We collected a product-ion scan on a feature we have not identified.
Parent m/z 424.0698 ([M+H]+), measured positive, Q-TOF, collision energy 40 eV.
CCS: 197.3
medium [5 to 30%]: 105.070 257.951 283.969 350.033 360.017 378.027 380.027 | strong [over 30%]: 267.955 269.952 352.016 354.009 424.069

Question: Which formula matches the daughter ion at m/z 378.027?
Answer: C16H17BrN3OS+
Question: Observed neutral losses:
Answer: C2H6O (ethanol) to 378.027
Question: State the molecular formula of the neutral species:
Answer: C18H22BrN3O2S
Question: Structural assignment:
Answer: CCOC1CC(O)C12CCN(c1ccc(-c3ccc(Br)s3)nn1)CC2
Question: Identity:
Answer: 7-[6-(5-bromothiophen-2-yl)pyridazin-3-yl]-3-ethoxy-7-azaspiro[3.5]nonan-1-ol
